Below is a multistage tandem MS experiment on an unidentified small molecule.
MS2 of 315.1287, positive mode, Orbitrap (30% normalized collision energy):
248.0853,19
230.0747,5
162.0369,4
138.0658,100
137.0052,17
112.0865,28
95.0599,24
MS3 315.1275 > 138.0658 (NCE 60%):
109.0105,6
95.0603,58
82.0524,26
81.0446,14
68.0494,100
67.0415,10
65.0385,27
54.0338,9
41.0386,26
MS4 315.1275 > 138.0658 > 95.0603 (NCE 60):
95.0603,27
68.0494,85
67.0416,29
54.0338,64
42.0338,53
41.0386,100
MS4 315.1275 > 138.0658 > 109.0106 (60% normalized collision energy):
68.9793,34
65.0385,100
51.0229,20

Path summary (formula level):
C16H19N4OS+ -(C10H11NS)-> C6H8N3O+ -(CHNO)-> C5H7N2+
1. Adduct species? [M+H]+
2. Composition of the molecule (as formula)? C16H18N4OS
3. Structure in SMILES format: O=C(CC(c1ccsc1)n1cccc1)NCCc1cnc[nH]1
